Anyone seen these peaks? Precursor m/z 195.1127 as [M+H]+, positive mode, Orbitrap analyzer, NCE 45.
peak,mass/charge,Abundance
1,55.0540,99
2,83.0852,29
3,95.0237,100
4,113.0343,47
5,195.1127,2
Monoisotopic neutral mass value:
194.1055
Q: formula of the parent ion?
C10H15N2O2+
What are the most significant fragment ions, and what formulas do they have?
113.0343 C4H5N2O2+, 95.0237 C4H3N2O+, 83.0852 C6H11+, 55.0540 C4H7+
Annotation, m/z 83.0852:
C6H11+
Mass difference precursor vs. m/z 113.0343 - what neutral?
C6H10
Composition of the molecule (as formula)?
C10H14N2O2
Count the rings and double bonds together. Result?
5
Which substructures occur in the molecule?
carboxylic acid, pyrazole
Output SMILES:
O=C(O)c1ccn(C2CCCCC2)n1
